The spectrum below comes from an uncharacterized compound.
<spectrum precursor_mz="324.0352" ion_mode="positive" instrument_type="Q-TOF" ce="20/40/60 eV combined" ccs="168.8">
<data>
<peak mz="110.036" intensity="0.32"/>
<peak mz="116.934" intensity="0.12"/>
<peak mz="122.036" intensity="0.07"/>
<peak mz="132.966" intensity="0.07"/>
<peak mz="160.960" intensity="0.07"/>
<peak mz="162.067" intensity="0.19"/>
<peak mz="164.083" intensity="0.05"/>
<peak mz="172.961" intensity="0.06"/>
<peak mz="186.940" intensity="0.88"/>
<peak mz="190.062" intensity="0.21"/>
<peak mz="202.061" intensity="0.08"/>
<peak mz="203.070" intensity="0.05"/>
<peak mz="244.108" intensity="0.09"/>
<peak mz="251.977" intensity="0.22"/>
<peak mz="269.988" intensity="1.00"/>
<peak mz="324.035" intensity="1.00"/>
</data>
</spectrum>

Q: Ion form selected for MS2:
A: [M+H]+
Q: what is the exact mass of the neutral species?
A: 323.0269
Q: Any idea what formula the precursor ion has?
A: C13H15BrN3O2+
Q: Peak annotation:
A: 269.988 C9H9BrN3O2+, 251.977 C9H7BrN3O+, 244.108 C13H14N3O2+, 190.062 C9H8N3O2+, 186.940 C6H4BrO2+, 162.067 C8H8N3O+, 116.934 C3H2Br+, 110.036 C4H4N3O+
Q: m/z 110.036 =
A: C4H4N3O+
Q: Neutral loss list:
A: BrH (hydrogen bromide) to 244.108
Q: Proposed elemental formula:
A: C13H14BrN3O2
Q: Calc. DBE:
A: 8
Q: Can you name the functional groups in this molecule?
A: amide; furan; pyrazole; aryl bromide
Q: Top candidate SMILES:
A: Cc1oc(Br)cc1C(=O)Nc1ccnn1C1CCC1
Q: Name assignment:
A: 5-bromo-N-(1-cyclobutyl-1H-pyrazol-5-yl)-2-methylfuran-3-carboxamide
